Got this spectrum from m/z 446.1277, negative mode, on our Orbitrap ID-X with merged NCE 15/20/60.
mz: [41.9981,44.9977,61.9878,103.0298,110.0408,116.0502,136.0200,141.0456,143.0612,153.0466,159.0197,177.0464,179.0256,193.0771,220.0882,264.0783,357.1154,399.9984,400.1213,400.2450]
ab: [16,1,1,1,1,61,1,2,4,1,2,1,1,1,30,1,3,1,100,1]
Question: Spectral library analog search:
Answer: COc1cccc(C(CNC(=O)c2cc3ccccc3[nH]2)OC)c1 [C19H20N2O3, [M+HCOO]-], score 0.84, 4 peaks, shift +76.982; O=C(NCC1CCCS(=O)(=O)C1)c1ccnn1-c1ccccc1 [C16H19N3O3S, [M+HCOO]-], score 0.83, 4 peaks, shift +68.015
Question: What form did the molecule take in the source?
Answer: [M+HCOO]-
Question: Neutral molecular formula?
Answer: C22H16FN5O2
Question: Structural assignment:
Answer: NC(=O)c1cc(NC(=O)c2cn(-c3ccccc3)nc2-c2ccncc2)ccc1F
